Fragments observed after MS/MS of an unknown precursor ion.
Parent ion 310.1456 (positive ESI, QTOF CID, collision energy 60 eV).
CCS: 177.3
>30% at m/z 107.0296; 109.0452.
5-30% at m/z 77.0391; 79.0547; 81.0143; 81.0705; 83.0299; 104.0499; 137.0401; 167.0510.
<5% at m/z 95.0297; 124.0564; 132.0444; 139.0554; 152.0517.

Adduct [M+H]+ -> M = 310.1456 - 1.0073 = 309.1383 Da
The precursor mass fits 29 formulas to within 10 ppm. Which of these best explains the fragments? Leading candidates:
C17H16FN5 -2.1 ppm, 96%
C16H20FNO4 +2.2 ppm, 98%
C14H17F2N5O -5.8 ppm, 96%
C16H21ClFN3 -8.0 ppm, 94%
For C16H20FNO4, m/z 167.0510 corresponds to C9H8FO2+; C17H16FN5 offers no such fragment.
Fragment-based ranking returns C16H20FNO4; error = +2.2 ppm, RDBE = 7.
Major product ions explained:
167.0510 C9H8FO2+, loss of C7H13NO2
152.0517 C8H7FNO+, loss of C8H14O3
137.0401 C8H6FO+, loss of C8H15NO3
109.0452 C7H6F+, loss of C9H15NO4; fluorobenzyl
107.0296 C7H4F+, loss of C9H17NO4
104.0499 C7H6N+, loss of C9H15FO4
81.0705 C6H9+, loss of C10H12FNO4
79.0547 C6H7+, loss of C10H14FNO4
77.0391 C6H5+, loss of C10H16FNO4; phenyl
Note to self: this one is COCc1cc(C(=O)NC2CCC(C(=O)O)CC2)ccc1F, C16H20FNO4.
